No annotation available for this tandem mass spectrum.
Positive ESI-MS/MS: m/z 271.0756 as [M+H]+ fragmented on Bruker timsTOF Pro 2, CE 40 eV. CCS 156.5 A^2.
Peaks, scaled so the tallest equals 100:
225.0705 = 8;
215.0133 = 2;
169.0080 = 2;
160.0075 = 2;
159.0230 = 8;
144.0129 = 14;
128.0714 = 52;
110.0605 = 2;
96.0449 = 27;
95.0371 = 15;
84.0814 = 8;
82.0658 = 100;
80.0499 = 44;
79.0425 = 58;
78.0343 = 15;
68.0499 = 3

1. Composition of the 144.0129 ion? C5H6NO2S+
2. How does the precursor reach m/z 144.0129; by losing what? C6H9NO2
3. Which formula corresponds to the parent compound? C11H14N2O4S
4. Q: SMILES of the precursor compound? CC1CCC(C(=O)O)N1S(=O)(=O)c1cccnc1
